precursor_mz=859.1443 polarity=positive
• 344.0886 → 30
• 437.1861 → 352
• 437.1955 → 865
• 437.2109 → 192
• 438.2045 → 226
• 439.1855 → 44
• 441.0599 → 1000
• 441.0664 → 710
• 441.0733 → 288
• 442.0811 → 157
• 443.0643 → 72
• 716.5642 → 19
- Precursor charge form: [2M+Na]+
- What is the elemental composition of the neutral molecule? C18H18N4O4S2
- What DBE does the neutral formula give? 12
- SMILES: O=C(Nc1ccc(-c2csnn2)cc1)c1ccc(S(=O)(=O)N2CCCCC2)o1
- Give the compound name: 5-(piperidine-1-sulfonyl)-N-[4-(1,2,3-thiadiazol-4-yl)phenyl]furan-2-carboxamide
- Instrument: Bruker timsTOF Pro 2
- Which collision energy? 20 eV
